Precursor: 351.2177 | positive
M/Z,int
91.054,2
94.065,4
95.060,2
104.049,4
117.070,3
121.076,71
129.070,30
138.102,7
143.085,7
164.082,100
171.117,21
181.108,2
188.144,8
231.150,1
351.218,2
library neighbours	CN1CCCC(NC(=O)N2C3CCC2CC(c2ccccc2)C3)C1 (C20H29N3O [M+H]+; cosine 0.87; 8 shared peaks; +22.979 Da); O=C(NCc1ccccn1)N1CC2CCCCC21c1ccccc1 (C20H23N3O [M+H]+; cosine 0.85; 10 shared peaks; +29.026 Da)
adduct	[M+H]+
formula	C21H26N4O
smiles	O=C(NC1CCc2nc[nH]c2C1)NC1C2CCC1Cc1ccccc1C2
instrument	Orbitrap ID-X
collision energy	NCE 45%
